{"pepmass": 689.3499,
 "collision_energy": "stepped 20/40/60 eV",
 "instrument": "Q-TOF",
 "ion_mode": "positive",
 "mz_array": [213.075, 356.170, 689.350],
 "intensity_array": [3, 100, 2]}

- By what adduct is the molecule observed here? [2M+Na]+
- Formula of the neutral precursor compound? C16H23N5O3
- Precursor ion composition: C32H46N10NaO6+
- Main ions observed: 356.170 C16H23N5NaO3+
